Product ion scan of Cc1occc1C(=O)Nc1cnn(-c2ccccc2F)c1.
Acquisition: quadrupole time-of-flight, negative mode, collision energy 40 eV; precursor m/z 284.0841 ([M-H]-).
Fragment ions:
abundant [above 30% of base peak]: 175.031, 159.036, 120.025
less abundant [5-30%]: 213.048, 149.052, 148.043, 147.036, 81.035
